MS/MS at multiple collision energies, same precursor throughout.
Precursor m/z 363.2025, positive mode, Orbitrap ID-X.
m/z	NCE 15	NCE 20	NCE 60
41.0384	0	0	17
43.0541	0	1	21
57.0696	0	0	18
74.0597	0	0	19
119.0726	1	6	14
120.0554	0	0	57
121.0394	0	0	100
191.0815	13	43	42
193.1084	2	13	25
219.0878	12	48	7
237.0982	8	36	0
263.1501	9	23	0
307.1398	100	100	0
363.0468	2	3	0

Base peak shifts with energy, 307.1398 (C14H19N4O4+) first, then 121.0394 (C6H5N2O+) at the top of the ramp.
1. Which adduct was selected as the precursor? [M+H]+
2. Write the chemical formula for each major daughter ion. 307.1398 C14H19N4O4+, 263.1501 C13H19N4O2+, 237.0982 C10H13N4O3+, 219.0878 C10H11N4O2+, 193.1084 C9H13N4O+, 191.0815 C10H11N2O2+, 121.0394 C6H5N2O+, 120.0554 C6H6N3+
3. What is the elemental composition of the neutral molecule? C18H26N4O4
4. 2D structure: CC(C)C(=O)Nc1ncccc1C(=O)NC1CN(C(=O)OC(C)(C)C)C1
